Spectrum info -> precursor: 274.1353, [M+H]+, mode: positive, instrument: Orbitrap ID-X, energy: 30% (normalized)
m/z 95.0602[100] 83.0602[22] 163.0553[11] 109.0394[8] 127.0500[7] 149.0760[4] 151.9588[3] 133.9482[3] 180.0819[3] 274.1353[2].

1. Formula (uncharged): C15H16FN3O
2. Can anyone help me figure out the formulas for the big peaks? 163.0553 C10H8FO+, 109.0394 C5H5N2O+, 95.0602 C5H7N2+, 83.0602 C4H7N2+
3. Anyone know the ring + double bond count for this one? 9
4. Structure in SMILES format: Cc1[nH]ncc1CNC(=O)C1CC1c1ccc(F)cc1
